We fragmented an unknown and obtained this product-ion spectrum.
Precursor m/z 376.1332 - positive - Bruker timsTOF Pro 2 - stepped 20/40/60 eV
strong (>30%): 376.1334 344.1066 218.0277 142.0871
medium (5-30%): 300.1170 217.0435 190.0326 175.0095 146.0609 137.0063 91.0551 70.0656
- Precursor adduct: [M+H]+
- What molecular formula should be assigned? C18H21N3O4S
- Any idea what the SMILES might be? COc1ccccc1-c1nc(C(=O)NC2CCN(C(=O)OC)CC2)cs1
